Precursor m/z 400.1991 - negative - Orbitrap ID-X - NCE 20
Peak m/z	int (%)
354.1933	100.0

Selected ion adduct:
[M+HCOO]-
MolecularFormula:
C19H25N5O2
Peak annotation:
354.1933 C19H24N5O2-
Contained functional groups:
amide; alcohol; pyrazole; pyrimidine
Output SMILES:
O=C(NC1CC(Cn2cccn2)CC1O)c1c(C)nc(C2CC2)nc1C
